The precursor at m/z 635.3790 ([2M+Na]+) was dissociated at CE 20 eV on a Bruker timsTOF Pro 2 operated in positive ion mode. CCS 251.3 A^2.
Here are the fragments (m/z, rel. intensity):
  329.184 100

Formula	C17H26N2O3
Fragments	329.184 C17H26N2NaO3+
